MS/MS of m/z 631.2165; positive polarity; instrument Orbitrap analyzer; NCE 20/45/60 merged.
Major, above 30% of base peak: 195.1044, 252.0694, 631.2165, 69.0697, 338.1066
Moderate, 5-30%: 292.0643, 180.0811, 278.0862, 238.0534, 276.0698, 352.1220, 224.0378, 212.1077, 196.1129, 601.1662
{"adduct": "[M+H]+", "formula": "C31H38N2O8S2", "smiles": "C1(C)(C)C(=CC=CC2=[N+](CCCCCC(=O)O)c3ccc(S(=O)(=O)O)cc3C2(C)C)N(CC)c2ccc(S(=O)(=O)[O-])cc21"}
